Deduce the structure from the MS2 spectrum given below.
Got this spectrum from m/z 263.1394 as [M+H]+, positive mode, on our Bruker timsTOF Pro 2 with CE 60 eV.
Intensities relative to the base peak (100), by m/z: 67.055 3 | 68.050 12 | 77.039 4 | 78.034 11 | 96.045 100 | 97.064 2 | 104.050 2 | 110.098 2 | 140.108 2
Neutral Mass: 262.1317
Precursor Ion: C14H19N2O3+
Fragments: 96.045 C5H6NO+; 78.034 C5H4N+; 68.050 C4H6N+
Formula: C14H18N2O3
Rdbe: 7
Groups: amide; pyridine
Smiles: CC(Oc1cccnc1)C(=O)N1CC2(CCOC2)C1
